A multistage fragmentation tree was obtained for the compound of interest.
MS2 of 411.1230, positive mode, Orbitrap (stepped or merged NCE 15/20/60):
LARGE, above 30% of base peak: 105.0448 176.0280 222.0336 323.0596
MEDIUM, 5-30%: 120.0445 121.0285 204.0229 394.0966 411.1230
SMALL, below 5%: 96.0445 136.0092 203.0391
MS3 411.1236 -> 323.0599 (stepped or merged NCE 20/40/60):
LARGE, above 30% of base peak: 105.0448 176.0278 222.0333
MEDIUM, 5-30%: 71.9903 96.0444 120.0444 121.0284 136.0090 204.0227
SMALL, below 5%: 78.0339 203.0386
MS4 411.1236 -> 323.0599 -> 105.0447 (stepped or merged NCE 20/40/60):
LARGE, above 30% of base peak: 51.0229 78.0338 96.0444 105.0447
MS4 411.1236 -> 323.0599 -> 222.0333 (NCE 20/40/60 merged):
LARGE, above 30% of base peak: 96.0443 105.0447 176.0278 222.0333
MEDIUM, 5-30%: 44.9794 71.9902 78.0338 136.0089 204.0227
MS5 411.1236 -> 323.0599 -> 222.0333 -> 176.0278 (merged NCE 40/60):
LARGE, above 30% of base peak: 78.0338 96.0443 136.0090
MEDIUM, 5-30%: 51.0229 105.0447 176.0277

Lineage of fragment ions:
C19H19N6O3S+ -(C3H8N2O)-> C16H11N4O2S+ -(C10H6N2O2S)-> C6H5N2+
1. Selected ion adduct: [M+H]+
2. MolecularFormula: C19H18N6O3S
3. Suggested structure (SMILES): NC(=O)CCNC(=O)c1ccc(NC(=O)c2csc(Nc3ccccn3)n2)cc1
